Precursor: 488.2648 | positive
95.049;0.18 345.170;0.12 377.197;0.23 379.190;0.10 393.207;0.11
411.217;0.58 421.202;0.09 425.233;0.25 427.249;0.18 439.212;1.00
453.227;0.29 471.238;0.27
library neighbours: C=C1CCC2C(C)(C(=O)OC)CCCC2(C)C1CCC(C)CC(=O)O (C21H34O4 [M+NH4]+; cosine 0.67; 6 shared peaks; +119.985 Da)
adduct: [M+NH4]+
candidate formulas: C27H34O7 (+1.1 ppm), C22H44Cl2N2S2 (-2.8 ppm), C23H39ClF3O2P (-3.9 ppm); 86 CHNOPSFCl formulas within 5 ppm
formula: C27H34O7
fragments: 471.238 C27H35O7+; 453.227 C27H33O6+; 439.212 C26H31O6+; 425.233 C26H33O5+; 411.217 C25H31O5+
class: Lipids and lipid-like molecules > Prenol lipids > Triterpenoids
np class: Terpenoids / Triterpenoids / Limonoids
name: Methyl angolensate
smiles: C1(=C)C2CCC3(C)C(c4ccoc4)OC(=O)CC13OC1CC(=O)C(C)(C)C(CC(=O)OC)C12C
main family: Meliaceae
instrument: Orbitrap ID-X
collision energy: NCE 20%
